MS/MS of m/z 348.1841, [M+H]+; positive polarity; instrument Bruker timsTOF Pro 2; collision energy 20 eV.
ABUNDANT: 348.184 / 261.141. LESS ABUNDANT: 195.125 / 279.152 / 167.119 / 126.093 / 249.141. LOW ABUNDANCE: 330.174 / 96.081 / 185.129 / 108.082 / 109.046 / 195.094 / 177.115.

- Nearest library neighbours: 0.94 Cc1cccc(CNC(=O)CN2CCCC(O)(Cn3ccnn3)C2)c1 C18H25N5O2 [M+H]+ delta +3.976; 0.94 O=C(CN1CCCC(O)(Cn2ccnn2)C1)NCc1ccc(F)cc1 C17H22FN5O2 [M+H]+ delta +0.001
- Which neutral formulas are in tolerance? C9H24ClF2N9O (+2.3 ppm), C17H22FN5O2 (+3.1 ppm), C13H27F2NO7 (+3.6 ppm), C14H26ClF4N3 (+4.9 ppm), C10H27FN5O5P (+9.9 ppm); 38 CHNOPSFCl formulas within 10 ppm
- State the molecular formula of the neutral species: C17H22FN5O2
- Key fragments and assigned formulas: 279.152 C15H20FN2O2+; 261.141 C15H18FN2O+; 126.093 C7H12NO+
- Best-matching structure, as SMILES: c1ccc(CNC(=O)CN2CCCC(O)(Cn3ccnn3)C2)c(F)c1
